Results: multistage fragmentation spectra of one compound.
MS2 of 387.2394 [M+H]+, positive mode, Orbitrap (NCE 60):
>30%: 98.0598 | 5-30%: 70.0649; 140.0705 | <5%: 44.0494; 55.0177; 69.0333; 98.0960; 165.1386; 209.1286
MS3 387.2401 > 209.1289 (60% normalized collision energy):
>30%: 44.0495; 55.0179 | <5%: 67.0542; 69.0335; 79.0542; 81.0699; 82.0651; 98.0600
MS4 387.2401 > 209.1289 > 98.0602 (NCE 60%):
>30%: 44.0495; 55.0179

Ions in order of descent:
C21H31N4O3+ -(C10H14N2O)-> C11H17N2O2+ -(C6H9NO)-> C5H8NO+
Suggest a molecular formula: C21H30N4O3. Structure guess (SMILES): N(C)(CC1CCN(C(=O)Nc2ccccc2)CC1)C(=O)CCN1CCCC1=O.
